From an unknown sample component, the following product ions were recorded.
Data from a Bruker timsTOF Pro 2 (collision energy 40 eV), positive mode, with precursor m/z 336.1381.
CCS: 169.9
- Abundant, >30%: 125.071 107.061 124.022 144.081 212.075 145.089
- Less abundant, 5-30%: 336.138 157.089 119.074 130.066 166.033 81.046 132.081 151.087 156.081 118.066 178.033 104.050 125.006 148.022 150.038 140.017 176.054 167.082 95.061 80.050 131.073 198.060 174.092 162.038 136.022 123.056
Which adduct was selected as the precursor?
[M+H]+
So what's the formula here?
C16H21N3O3S
2D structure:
c1ccc(S(=O)(=O)CC)c(N2CCOC(Cn3cccn3)C2)c1
Proper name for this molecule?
4-[2-(ethanesulfonyl)phenyl]-2-[(1H-pyrazol-1-yl)methyl]morpholine
